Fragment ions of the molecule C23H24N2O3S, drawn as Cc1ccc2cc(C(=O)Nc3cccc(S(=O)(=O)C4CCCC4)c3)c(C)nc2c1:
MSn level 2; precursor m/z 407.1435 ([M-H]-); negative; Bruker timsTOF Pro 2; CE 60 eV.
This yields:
90.036 564 C6H4N-
117.022 161 C7H3NO-
118.029 100 C7H4NO-
118.034 29
133.017 20
134.024 94
156.083 999 C11H10N-
272.096 34
273.103 84 C18H13N2O-
274.112 692 C18H14N2O-
